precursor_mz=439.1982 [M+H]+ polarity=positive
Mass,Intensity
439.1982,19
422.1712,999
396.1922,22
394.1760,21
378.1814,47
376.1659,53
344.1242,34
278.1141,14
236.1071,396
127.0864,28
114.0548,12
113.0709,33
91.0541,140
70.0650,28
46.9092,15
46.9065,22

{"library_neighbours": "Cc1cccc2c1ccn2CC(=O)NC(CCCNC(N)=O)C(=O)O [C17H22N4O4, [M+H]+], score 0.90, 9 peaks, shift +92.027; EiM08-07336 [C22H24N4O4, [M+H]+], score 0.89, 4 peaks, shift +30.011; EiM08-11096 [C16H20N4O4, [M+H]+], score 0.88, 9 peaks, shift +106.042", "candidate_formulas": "C23H26N4O5 (+1.4 ppm), C15H30N6O7S (+2.9 ppm), C17H34ClF3N2O3S (-4.9 ppm), C20H32F2O6S (+4.9 ppm); 88 CHNOPSFCl formulas within 5 ppm", "formula": "C23H26N4O5", "fragments": "422.1712 C23H24N3O5+, 378.1814 C22H24N3O3+, 376.1659 C22H22N3O3+, 236.1071 C16H14NO+, 91.0541 C7H7+", "smiles": "NC(=O)NCCCC(NC(=O)Cn1ccc2cc(OCc3ccccc3)ccc21)C(=O)O", "name": "EiM08-11065", "instrument": "Orbitrap ID-X", "collision_energy": "NCE 20"}
